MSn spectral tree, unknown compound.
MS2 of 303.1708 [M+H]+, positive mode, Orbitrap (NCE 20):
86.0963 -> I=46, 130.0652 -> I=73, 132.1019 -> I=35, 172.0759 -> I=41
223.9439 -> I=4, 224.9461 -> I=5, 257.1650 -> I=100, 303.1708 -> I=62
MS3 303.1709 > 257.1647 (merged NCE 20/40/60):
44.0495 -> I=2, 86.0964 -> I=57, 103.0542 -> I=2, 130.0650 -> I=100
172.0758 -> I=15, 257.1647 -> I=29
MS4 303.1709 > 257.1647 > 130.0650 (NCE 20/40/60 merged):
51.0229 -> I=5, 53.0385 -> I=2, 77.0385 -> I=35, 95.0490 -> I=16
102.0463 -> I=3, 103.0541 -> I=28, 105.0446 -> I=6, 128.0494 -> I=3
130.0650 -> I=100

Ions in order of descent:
C17H23N2O3+ -(CH2O2)-> C16H21N2O+ -(C7H13NO)-> C9H8N+
formula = C17H22N2O3
class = Amino acids, peptides, and analogues
smiles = CC(C)CC(NC(=O)CCn1ccc2ccccc21)C(=O)O
